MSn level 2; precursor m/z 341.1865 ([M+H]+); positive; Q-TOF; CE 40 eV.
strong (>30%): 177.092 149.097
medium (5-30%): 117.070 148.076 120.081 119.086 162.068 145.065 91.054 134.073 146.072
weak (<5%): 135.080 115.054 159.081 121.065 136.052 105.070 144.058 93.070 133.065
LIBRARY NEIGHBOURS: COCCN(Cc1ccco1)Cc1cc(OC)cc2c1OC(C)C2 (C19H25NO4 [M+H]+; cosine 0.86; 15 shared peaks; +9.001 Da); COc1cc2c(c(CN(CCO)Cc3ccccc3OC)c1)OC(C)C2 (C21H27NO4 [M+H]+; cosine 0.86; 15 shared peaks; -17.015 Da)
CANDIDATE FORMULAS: C12H26ClFN6O2 (+0.7 ppm), C13H30ClN4O2P (-0.8 ppm), C15H27F3N2OS (-1.2 ppm), C20H24N2O3 (+1.6 ppm); 42 CHNOPSFCl formulas within 10 ppm
FORMULA: C20H24N2O3
FRAGMENTS: 177.092 C11H13O2+; 149.097 C10H13O+; 117.070 C9H9+
GROUPS: amide; methoxy; benzene ring; pyridine
SMILES: COc1cc(C)cc2c1OCCC2NC(=O)CCCc1ccccn1
